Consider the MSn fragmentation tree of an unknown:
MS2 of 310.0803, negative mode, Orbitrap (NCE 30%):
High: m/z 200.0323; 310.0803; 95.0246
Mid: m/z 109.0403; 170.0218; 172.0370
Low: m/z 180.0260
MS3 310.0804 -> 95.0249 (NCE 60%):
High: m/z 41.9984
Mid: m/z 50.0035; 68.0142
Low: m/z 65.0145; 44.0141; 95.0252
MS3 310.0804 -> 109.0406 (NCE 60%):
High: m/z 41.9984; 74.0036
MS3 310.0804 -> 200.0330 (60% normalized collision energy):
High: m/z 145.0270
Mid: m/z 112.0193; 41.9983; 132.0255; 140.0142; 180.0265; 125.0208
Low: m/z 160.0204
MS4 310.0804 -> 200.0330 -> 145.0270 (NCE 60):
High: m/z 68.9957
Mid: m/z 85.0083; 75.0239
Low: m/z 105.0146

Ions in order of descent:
C14H11F3N3O2- -(C10H8F3NO)-> C4H3N2O-
C14H11F3N3O2- -(C9H6F3NO)-> C5H5N2O-
C14H11F3N3O2- -(C5H6N2O)-> C9H5F3NO- -(C2HNO)-> C7H4F3-
{"adduct": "[M-H]-", "formula": "C14H12F3N3O2", "smiles": "COc1ncc(C(=O)NCc2ccc(C(F)(F)F)cc2)cn1", "name": "2-METHOXY-N-{[4-(TRIFLUOROMETHYL)PHENYL]METHYL}PYRIMIDINE-5-CARBOXAMIDE"}
